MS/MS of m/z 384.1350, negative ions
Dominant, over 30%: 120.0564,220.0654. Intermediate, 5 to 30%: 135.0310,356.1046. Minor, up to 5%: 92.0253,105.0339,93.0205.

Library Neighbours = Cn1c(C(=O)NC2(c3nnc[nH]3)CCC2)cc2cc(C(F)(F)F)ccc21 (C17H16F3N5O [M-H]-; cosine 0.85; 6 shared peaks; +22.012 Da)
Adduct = [M-H]-
Candidate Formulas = C11H19F4N9S (+0.7 ppm), C18H20ClN7O (+1.3 ppm), C17H20N7O2P (+1.7 ppm), C20H26ClF2NS (-5.1 ppm), C14H24N7O2PS (-7.0 ppm); 109 CHNOPSFCl formulas within 10 ppm
Formula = C18H20ClN7O
Precursor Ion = C18H19ClN7O-
Fragments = 356.1046 C16H15ClN7O-, 220.0654 C11H11ClN3-, 135.0310 C5H3N4O-, 120.0564 C6H6N3-, 92.0253 C4H2N3-
Smiles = CCCc1nc(C(=O)NC2(c3nnc[nH]3)CCC2)nn1-c1ccccc1Cl
Instrument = Bruker timsTOF Pro 2
Collision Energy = 40 eV
Ccs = 204.3
